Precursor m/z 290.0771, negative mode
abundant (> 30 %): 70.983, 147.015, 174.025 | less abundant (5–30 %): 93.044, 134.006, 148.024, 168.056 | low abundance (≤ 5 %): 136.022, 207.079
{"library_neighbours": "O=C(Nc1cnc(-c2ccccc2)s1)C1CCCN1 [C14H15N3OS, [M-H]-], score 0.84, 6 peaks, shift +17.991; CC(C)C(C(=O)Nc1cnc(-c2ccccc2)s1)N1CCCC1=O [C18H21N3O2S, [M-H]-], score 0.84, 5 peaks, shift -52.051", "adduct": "[M-H]-", "formula": "C14H14FN3OS", "groups": "amide; secondary amine; benzene ring; pyrrolidine; thiazole", "smiles": "O=C(Nc1cnc(-c2ccccc2)s1)C1CC(F)CN1", "instrument": "Bruker timsTOF Pro 2", "collision_energy": "60 eV", "ccs": "178.3"}
